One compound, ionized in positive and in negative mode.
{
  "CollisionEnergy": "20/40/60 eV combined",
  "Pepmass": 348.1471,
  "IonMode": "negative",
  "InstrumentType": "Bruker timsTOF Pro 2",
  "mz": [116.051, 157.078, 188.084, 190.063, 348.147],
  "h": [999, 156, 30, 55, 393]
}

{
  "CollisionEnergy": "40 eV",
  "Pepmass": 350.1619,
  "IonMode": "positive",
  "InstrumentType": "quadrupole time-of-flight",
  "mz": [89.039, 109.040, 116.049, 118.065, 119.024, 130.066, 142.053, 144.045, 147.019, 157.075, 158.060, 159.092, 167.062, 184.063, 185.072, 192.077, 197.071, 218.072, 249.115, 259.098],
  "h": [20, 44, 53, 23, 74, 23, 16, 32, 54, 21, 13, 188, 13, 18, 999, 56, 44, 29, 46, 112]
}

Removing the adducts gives 349.1544 from 348.1471 as [M-H]-; 349.1546 from 350.1619 as [M+H]+.
{"formula": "C19H19N5O2", "fragments": "from the [M+H]+ precursor, 259.098 C16H11N4+; 192.077 C9H10N3O2+; 185.072 C11H9N2O+; 159.092 C10H11N2+; 119.024 C6H3N2O+", "smiles": "c1(C(=O)Nc2cccc(C(=O)N(C)C)n2)cc(C)n(-c2ccccc2)n1", "name": "N,N-dimethyl-6-(5-methyl-1-phenyl-1H-pyrazole-3-amido)pyridine-2-carboxamide"}
